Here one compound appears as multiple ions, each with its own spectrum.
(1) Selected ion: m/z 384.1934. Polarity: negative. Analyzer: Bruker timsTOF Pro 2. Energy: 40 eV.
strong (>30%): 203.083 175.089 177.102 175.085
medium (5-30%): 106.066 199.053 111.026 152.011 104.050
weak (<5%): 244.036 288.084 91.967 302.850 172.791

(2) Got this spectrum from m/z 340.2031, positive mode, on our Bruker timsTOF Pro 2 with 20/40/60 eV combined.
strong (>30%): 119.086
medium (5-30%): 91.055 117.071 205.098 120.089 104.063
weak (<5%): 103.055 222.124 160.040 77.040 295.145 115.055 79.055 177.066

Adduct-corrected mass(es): 339.1952 from 384.1934 as [M+HCOO]-; 339.1958 from 340.2031 as [M+H]+.
formula: C20H25N3O2
fragments: from the [M+HCOO]- precursor, 203.083 C11H11N2O2-; 199.053 C11H7N2O2-; 177.102 C10H13N2O-; 175.089 C10H11N2O-; 106.066 C7H8N-
smiles: CCNC(=O)c1cccc(CNC(=O)NCc2ccc(CC)cc2)c1
name: N-ethyl-3-[({[(4-ethylphenyl)methyl]carbamoyl}amino)methyl]benzamide
